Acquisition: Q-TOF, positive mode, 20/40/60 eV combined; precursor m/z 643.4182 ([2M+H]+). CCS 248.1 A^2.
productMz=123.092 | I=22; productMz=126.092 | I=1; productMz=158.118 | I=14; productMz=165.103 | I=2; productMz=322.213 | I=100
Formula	C17H27N3O3
Smiles	COC(=O)CC1CCN(C(=O)CC(C)c2c(C)n[nH]c2C)CC1
